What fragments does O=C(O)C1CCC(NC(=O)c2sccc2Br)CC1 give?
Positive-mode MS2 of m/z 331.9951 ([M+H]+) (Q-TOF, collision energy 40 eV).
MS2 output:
| Ion m/z | norm. int. | Ion |
| :--- | :--- | :--- |
| 74.0080 | 5 |  |
| 79.0554 | 15 | C6H7+ |
| 81.0704 | 55 | C6H9+ |
| 109.0650 | 4 | C7H9O+ |
| 162.9194 | 5 |  |
| 171.0505 | 16 |  |
| 188.9007 | 100 | C5H2BrOS+ |
| 205.9280 | 74 | C5H5BrNOS+ |
Collision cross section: 165.9
